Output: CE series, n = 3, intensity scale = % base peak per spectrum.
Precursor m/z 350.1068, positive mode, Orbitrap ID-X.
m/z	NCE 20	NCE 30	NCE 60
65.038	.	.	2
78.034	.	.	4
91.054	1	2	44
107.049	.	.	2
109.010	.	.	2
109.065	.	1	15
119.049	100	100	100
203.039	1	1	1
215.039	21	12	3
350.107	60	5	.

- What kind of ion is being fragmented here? [M+H]+
- What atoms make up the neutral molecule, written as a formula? C18H15N5OS
- Translate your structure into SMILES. c1cccc(C(=O)NCc2nnc3ccc(-c4ccsc4)nn23)c1C
